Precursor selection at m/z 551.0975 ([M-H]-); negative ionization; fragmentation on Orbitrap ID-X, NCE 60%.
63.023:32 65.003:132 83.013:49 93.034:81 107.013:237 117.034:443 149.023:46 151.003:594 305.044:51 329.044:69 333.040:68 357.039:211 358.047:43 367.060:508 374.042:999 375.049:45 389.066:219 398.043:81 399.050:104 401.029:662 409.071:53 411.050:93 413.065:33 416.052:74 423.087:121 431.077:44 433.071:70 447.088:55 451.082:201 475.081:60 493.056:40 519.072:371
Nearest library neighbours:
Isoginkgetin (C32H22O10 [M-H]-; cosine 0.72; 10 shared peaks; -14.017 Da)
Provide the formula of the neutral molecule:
C31H20O10
Peak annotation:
519.072 C30H15O9-, 151.003 C7H3O4-, 117.034 C8H5O-
Q: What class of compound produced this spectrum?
Phenylpropanoids and polyketides > Flavonoids
Biosynthesis-based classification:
Shikimates and Phenylpropanoids / Flavonoids
Propose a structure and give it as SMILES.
COc1ccc(-c2cc(=O)c3c(O)cc(O)cc3o2)cc1-c1c(O)cc(O)c2c(=O)cc(-c3ccc(O)cc3)oc12
What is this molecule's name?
Bilobetin
